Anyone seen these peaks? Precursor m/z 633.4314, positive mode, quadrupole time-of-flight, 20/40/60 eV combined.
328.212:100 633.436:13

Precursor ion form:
[2M+Na]+
Formula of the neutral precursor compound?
C16H27N5O
Major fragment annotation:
328.212 C16H27N5NaO+
